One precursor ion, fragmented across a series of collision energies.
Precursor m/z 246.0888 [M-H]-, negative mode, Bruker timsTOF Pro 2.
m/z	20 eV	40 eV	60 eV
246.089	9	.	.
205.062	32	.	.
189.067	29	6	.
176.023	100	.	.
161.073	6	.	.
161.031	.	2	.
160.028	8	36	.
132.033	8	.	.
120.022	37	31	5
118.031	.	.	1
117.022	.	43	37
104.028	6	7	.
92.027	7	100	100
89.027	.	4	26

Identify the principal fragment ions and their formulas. 117.022 C7H3NO-; 92.027 C4H2N3-; 89.027 C6H3N-. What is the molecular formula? C12H13N3O3. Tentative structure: CCOc1ccc(C(=O)Nc2nonc2C)cc1.
